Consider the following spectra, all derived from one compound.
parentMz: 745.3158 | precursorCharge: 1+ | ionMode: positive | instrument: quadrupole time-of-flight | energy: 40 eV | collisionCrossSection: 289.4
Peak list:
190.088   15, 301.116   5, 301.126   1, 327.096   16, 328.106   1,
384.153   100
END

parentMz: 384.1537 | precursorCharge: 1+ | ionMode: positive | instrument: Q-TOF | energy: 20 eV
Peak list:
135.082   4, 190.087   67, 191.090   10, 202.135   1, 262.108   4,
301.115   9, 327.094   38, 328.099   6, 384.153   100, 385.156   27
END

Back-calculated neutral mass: 361.1633 from 745.3158 as [2M+Na]+, 361.1645 from 384.1537 as [M+Na]+.
Formula: C18H23N3O5
Fragments: from the [M+Na]+ precursor, 327.094 C15H16N2NaO5+, 301.115 C14H18N2NaO4+, 262.108 C14H16NO4+, 190.087 C11H12NO2+, 135.082 C9H11O+
Smiles: CC(OC(=O)c1ccc(N2CCOCC2)cc1)C(=O)NC(=O)NC1CC1
Name: 1-[(cyclopropylcarbamoyl)amino]-1-oxopropan-2-yl 4-(morpholin-4-yl)benzoate
